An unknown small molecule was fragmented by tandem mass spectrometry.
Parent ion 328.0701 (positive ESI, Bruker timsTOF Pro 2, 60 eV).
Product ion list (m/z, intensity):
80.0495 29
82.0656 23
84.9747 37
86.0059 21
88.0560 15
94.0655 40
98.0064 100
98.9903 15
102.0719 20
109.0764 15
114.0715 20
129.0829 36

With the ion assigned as [M+H]+, the free molecule has mass 328.0701 - 1.0073 = 327.0628.
79 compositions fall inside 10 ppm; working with C12H14FN5OS2 (+1.4 ppm; RDBE 8).
Interpreting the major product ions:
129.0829 C6H10FN2+, loss of C6H5N3OS2
98.0064 C4H4NS+, loss of C8H11FN4OS
94.0655 C6H8N+, loss of C6H7FN4OS2
82.0656 C5H8N+, loss of C7H7FN4OS2
80.0495 C5H6N+, loss of C7H9FN4OS2
Bond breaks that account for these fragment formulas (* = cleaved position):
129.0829 *CN1CC(F)CC1CN*
98.0064 *Cc1nccs1
Spectrum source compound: O=C(NCC1CC(F)CN1Cc1nccs1)c1cnns1, C12H14FN5OS2.
